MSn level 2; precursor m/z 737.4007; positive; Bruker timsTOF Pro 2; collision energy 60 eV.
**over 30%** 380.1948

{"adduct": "[2M+Na]+", "neutral_mass": "357.2052", "formula": "C20H27N3O3", "fragments": "380.1948 C20H27N3NaO3+"}
